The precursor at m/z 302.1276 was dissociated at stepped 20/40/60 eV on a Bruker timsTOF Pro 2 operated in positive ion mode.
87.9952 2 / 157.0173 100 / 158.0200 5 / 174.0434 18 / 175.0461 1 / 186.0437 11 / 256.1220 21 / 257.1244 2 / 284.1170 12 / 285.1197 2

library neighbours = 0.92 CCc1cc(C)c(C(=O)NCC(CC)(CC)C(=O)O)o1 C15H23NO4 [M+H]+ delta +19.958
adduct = [M+H]+
neutral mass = 301.1193
formula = C13H20ClN3O3
precursor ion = C13H21ClN3O3+
neutral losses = CH2O2 (formic acid (or H2O + CO)) to 256.1220
groups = carboxylic acid; amide; pyrazole; aryl chloride
smiles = n1c(C(=O)NCC(CC)(CC)C(=O)O)c(Cl)c(C)n1C
name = 2-{[(4-chloro-1,5-dimethyl-1H-pyrazol-3-yl)formamido]methyl}-2-ethylbutanoic acid
